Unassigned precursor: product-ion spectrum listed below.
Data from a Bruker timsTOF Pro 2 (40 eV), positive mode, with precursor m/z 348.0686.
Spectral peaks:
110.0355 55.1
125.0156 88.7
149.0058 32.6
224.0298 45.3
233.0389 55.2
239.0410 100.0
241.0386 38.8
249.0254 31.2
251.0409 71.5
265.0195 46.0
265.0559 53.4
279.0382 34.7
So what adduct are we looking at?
[M+H]+
Mass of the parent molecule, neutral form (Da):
347.0608
Formula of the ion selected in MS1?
C15H15ClN5OS+
Annotated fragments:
265.0195 C12H10ClN2OS+; 239.0410 C11H12ClN2S+; 224.0298 C11H11ClNS+; 125.0156 C7H6Cl+; 110.0355 C4H4N3O+
What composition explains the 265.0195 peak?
C12H10ClN2OS+
Precursor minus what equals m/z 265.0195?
C3H5N3
List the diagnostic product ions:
125.0156 = chlorobenzyl
Which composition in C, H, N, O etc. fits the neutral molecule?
C15H14ClN5OS
Equivalents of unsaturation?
11
Groups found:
amide, benzene ring, thiazole, aryl chloride
Structure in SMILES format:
Cc1n[nH]nc1C(=O)Nc1nc(C)c(Cc2ccccc2Cl)s1
